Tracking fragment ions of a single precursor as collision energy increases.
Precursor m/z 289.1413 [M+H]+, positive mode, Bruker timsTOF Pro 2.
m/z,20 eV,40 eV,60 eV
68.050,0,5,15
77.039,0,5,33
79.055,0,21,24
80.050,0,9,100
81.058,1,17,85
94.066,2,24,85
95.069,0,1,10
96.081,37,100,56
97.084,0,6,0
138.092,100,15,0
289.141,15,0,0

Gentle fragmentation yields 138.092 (C8H12NO+) as the main ion, while stronger fragmentation makes 80.050 (C5H6N+) the main ion.
Exercise: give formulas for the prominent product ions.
138.092 C8H12NO+, 96.081 C6H10N+, 94.066 C6H8N+, 81.058 C5H7N+, 80.050 C5H6N+
Give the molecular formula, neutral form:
C13H16N6O2
In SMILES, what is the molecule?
Cn1nnc2c(=O)n(Cc3ncc(C(C)(C)C)o3)cnc21
